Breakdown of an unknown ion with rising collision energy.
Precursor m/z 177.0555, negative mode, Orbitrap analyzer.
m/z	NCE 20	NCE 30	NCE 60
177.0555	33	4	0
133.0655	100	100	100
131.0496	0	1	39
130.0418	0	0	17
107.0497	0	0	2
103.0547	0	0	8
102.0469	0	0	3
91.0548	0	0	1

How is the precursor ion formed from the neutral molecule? [M-H]-
Formula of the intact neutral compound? C10H10O3
Structure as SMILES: O=C(O)C1CCc2cccc(O)c21
